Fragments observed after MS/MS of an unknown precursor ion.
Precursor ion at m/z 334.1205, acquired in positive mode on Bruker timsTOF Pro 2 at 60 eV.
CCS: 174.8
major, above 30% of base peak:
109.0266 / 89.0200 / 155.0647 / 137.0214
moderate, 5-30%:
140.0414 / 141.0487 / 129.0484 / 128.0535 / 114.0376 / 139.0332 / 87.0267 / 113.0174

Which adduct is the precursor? [M+H]+
Formula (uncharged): C14H18F3N3OS
Proposed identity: rac-1-(5-ethyl-1,3-thiazol-2-yl)-4-[(1R,2R)-2-(trifluoromethyl)cyclopropanecarbonyl]piperazine
What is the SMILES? CCc1cnc(N2CCN(C(=O)C3CC3C(F)(F)F)CC2)s1
